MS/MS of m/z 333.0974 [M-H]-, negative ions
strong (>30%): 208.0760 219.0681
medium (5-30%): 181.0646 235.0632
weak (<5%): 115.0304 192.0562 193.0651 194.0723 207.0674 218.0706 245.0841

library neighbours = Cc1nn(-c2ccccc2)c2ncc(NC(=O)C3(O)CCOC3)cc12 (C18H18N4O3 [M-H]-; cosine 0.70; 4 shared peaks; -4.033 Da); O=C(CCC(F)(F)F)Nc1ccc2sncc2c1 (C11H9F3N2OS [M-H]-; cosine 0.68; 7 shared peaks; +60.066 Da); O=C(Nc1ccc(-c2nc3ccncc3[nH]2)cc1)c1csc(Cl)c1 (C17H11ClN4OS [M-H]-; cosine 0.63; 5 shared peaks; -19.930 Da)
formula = C16H13F3N4O
fragments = 235.0632 C13H7N4O-; 219.0681 C13H7N4-; 194.0723 C12H8N3-
smiles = O=C(CCC(F)(F)F)Nc1ccc2[nH]c(-c3ccccn3)nc2c1
instrument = Bruker timsTOF Pro 2
collision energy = 60 eV
ccs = 178.9
